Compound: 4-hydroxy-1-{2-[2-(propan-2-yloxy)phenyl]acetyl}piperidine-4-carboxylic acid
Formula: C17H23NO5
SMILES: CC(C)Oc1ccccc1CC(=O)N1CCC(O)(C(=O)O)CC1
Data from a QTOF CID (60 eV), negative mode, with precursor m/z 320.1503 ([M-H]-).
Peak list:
# High (> 30 %)
69.035 98.061 106.042 107.051 133.029 144.066
# Mid (5–30 %)
126.055 131.036 149.047
# Low (≤ 5 %)
132.045 160.040 161.049
CCS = 180.4
